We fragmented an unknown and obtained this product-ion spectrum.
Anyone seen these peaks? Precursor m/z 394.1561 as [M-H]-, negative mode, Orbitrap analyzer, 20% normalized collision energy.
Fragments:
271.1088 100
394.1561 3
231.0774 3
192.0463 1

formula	C22H22FN3O3
smiles	O=C(Nc1ccc(CN2CCCC2=O)cc1)C1CC(=O)N(c2ccccc2F)C1
